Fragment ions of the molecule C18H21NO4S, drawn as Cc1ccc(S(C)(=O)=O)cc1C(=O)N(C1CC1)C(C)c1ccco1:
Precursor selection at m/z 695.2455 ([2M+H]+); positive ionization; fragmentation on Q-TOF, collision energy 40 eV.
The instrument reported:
95.050 / 100 C6H7O+; 197.027 / 65 C9H9O3S+; 254.085 / 50 C12H16NO3S+
CCS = 241.9
